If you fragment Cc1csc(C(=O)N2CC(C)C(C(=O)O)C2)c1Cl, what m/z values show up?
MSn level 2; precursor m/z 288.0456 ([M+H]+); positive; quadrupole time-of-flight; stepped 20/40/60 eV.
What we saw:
{78.9410 3, 87.0003 5, 94.9956 2 = C5H3S+, 112.0764 2 = C6H10NO+, 130.9722 6 = C5H4ClS+, 158.9671 100 = C6H4ClOS+, 288.0464 9 = C12H15ClNO3S+}
Collision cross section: 159.5
